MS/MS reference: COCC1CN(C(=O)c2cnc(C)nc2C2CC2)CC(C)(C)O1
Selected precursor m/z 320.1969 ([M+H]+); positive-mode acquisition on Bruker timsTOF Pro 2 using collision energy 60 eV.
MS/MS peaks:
92.0499, 100 C6H6N+;
77.0390, 96;
94.0656, 87 C6H8N+;
133.0761, 59 C8H9N2+;
161.0712, 55 C9H9N2O+;
122.0606, 45 C7H8NO+;
120.0449, 39 C7H6NO+;
145.0766, 34 C9H9N2+
CCS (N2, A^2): 181.4
